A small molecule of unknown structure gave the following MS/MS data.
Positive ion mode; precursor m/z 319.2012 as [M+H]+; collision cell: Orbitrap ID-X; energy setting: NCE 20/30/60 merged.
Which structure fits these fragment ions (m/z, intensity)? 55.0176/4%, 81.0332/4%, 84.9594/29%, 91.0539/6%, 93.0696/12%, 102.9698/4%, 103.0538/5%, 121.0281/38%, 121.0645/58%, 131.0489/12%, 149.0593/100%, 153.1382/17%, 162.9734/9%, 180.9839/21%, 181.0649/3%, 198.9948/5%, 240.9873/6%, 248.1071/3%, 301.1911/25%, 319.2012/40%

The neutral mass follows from [M+H]+ as 319.2012 - 1.0073 = 318.1939 Da.
Within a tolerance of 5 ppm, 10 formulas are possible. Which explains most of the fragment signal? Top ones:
C18H26N2O3 -1.3 ppm, 78%
C12H27N6O2P +1.9 ppm, 29%
C11H26N8OS -3.5 ppm, 35%
C11H23FN8O2 +3.5 ppm, 28%
C15H27FN2O4 -4.9 ppm, 17%
In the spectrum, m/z 149.0593 is attributed to C9H9O2+ from C18H26N2O3, which C11H26N8OS cannot reproduce.
With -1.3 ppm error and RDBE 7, C18H26N2O3 fits the fragments better than the alternatives.
Interpreting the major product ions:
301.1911 C18H25N2O2+, loss of water (H2O)
149.0593 C9H9O2+, loss of C9H18N2O
131.0489 C9H7O+, loss of C9H20N2O2
121.0281 C7H5O2+, loss of C11H22N2O
93.0696 C7H9+, loss of C11H18N2O3
91.0539 C7H7+, loss of C11H20N2O3; benzyl/tropylium
81.0332 C5H5O+, loss of C13H22N2O2
55.0176 C3H3O+, loss of C15H24N2O2
Parts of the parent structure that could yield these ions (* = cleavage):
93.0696 *Cc1ccccc1
91.0539 *Cc1ccccc1
Assigned: N-BENZYL 1-BOC-PIPERIDINE-4-CARBOXAMIDE / C18H26N2O3 / C(=O)(OC(C)(C)C)N1CCC(C(=O)NCc2ccccc2)CC1
